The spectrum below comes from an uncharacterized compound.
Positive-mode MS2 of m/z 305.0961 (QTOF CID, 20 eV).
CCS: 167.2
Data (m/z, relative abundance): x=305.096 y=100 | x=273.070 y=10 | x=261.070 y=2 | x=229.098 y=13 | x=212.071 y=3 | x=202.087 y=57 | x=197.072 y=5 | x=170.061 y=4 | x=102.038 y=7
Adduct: [M+H]+
Formula: C15H16N2O3S
Smiles: COC(=O)c1cnc2ccccc2c1N1CCS(=O)CC1
